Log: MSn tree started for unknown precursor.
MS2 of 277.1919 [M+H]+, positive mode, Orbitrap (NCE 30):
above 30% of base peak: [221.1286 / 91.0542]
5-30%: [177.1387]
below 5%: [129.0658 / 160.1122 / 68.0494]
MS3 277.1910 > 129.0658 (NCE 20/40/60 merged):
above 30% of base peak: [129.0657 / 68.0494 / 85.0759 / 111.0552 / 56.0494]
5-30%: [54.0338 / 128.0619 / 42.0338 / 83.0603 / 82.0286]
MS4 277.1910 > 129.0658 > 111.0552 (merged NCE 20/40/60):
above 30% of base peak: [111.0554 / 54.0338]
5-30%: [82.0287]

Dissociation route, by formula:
C16H25N2O2+ -(C11H16)-> C5H9N2O2+ -(H2O)-> C5H7N2O+
Provide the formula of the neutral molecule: C16H24N2O2. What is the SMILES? CC(C)(C)OC(=O)NC1CCN(Cc2ccccc2)C1.
